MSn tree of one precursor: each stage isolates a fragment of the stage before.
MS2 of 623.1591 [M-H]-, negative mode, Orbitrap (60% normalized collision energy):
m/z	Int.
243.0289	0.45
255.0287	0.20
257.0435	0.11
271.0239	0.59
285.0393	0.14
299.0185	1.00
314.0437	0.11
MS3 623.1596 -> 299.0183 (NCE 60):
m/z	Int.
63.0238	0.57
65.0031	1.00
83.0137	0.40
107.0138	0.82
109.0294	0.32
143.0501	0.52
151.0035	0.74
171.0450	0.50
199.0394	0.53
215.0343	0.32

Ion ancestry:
C28H31O16- -(C13H24O9)-> C15H7O7-
Formula	C28H32O16
Smiles	COc1cc(-c2oc3cc(O)cc(O)c3c(=O)c2OC2OC(CO)C(O)C(O)C2OC2OC(C)C(O)C(O)C2O)ccc1O
Name	Isorhamnetin 3-neohesperidoside
Reported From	Calendula officinalis, Zea mays
